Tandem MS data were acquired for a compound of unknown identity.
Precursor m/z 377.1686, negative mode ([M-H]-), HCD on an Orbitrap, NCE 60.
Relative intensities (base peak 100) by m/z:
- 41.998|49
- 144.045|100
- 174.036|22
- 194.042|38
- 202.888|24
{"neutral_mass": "378.1755", "precursor_ion": "C20H23F2N2O3-", "fragments": "174.036 C10H5FNO-, 144.045 C9H6NO-, 41.998 CNO-", "diagnostic_ions": "41.998 = cyanate", "formula": "C20H24F2N2O3", "rdbe": "9", "class": "Quinoline carboxamides", "groups": "amide; alcohol; benzene ring; pyridine", "smiles": "CC(C)(O)C1CCC(NC(=O)c2cnc3cc(OC(F)F)ccc3c2)CC1", "name": "HPGDS inhibitor 2"}
